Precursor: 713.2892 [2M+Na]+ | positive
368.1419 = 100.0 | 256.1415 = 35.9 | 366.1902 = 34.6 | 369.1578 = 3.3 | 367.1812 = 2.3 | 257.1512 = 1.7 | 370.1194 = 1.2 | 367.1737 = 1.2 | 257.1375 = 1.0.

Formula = C18H23N3O2S
Rdbe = 9
Smiles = CCNC(=O)c1ccc(NC(=O)c2cnc(C(C)(C)C)s2)c(C)c1
Instrument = Bruker timsTOF Pro 2
Collision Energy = 40 eV
Ccs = 278.6
